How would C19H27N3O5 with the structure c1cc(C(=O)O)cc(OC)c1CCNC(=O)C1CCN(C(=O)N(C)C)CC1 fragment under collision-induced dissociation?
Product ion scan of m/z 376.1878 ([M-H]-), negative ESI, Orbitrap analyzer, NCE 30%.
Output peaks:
big peaks, >30% at m/z 376.1855 [C19H26N3O5-],110.0601 [C6H8NO-],41.9979 [CNO-],118.0652 [C8H8N-],300.1700 [C17H22N3O2-],332.1962 [C18H26N3O3-],106.0414.
mid-size peaks, 5-30% at m/z 155.1178 [C8H15N2O-],244.1324 [C15H18NO2-],87.0555 [C3H7N2O-],121.0648 [C8H9O-],165.0543,198.1229 [C9H16N3O2-],192.1018 [C11H14NO2-].
